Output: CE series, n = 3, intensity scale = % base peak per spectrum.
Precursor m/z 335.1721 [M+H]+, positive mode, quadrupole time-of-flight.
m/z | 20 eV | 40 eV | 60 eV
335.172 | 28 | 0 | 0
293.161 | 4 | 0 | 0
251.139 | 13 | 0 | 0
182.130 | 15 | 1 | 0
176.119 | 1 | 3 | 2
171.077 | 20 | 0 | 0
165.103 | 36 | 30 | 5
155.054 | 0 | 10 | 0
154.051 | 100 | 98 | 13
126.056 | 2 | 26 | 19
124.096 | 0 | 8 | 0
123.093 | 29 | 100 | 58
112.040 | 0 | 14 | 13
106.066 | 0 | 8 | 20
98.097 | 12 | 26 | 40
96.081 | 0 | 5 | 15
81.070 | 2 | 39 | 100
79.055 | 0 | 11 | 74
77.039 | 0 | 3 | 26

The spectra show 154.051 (C7H8NO3+) as the strongest signal at low energy, with 81.070 (C6H9+) taking its place at high energy.
Write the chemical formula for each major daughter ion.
251.139 C13H19N2O3+, 182.130 C9H16N3O+, 171.077 C7H11N2O3+, 165.103 C9H13N2O+, 154.051 C7H8NO3+, 126.056 C6H8NO2+, 123.093 C7H11N2+, 112.040 C5H6NO2+
Which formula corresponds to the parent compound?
C16H22N4O4
Molecular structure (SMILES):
Cc1nc(C2(NC(=O)CCN3C(=O)CCC3=O)CCCCC2)no1
